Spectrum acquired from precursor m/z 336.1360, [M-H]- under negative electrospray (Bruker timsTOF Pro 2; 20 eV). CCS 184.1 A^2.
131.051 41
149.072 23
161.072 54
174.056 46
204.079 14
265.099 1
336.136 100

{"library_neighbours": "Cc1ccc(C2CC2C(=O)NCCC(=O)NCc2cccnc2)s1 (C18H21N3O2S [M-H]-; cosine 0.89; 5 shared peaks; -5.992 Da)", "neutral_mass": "337.1426", "formula": "C19H19N3O3", "smiles": "O=C(CCNC(=O)C1=Cc2ccccc2OC1)NCc1ccncc1", "name": "3-[(2H-chromen-3-yl)formamido]-N-[(pyridin-4-yl)methyl]propanamide"}
